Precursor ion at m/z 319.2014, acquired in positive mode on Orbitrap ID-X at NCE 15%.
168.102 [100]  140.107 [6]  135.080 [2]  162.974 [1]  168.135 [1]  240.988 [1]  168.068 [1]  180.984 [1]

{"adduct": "[M+H]+", "candidate_formulas": "C18H26N2O3 (-0.7 ppm), C13H27ClN6O (+2.0 ppm), C11H26N8OS (-2.8 ppm), C13H26F4N2O2 (+3.4 ppm); 10 CHNOPSFCl formulas within 5 ppm", "formula": "C18H26N2O3", "smiles": "CCOc1ccccc1CNC(=O)CN1CCCCCCC1=O"}
